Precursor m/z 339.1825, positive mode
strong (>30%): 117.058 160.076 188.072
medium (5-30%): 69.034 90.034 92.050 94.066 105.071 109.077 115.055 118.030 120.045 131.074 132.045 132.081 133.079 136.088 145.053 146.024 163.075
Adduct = [M+H]+
Neutral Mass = 338.1743
Formula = C19H22N4O2
Smiles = c1(NC(=O)C2CC2)cccc(C(=O)Nc2cnc(C(C)(C)C)nc2)c1
Instrument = Bruker timsTOF Pro 2
Collision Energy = 60 eV
Ccs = 195.3
